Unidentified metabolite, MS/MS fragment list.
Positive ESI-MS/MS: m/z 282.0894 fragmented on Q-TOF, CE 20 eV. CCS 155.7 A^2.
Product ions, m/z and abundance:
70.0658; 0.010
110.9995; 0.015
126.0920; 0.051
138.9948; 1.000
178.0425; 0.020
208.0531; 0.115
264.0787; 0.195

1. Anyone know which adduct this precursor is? [M+H]+
2. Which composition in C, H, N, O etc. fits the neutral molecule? C14H16ClNO3
3. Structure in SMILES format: c1ccc(C(=O)N(CC(C)C(=O)O)C2CC2)c(Cl)c1
